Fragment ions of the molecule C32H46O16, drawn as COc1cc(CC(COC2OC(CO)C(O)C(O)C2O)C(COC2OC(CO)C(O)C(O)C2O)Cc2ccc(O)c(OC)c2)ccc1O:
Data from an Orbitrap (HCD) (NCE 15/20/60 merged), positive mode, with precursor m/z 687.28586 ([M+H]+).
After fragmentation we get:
1) 85.02812; 0.06 "C4H5O2+"
2) 103.05412; 0.08 "C8H7+"
3) 122.03614; 0.07 "C7H6O2+"
4) 131.04912; 0.11 "C9H7O+"
5) 133.06455; 0.10 "C9H9O+"
6) 135.08048; 0.07 "C9H11O+"
7) 137.05958; 1.00 "C8H9O2+"
8) 151.07523; 0.05 "C9H11O2+"
9) 163.07525; 0.15 "C10H11O2+"
10) 295.13340; 0.14 "C19H19O3+"
11) 327.15938; 0.43 "C20H23O4+"
12) 345.16980; 0.14 "C20H25O5+"
